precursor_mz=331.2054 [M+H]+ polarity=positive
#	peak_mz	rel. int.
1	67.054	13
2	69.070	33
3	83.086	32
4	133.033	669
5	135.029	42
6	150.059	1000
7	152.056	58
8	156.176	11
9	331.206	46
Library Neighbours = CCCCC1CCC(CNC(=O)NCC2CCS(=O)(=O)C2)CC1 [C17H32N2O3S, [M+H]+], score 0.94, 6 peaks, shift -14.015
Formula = C16H30N2O3S
Fragments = 150.059 C5H12NO2S+, 133.033 C5H9O2S+, 83.086 C6H11+, 69.070 C5H9+
Rdbe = 3
Name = 1-(4-cyclohexylbutan-2-yl)-3-[(1,1-dioxo-1lambda6-thiolan-3-yl)methyl]urea
Smiles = C(C)(CCC1CCCCC1)NC(=O)NCC1CCS(=O)(=O)C1
Instrument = Bruker timsTOF Pro 2
Collision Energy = stepped 20/40/60 eV
Ccs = 186.6
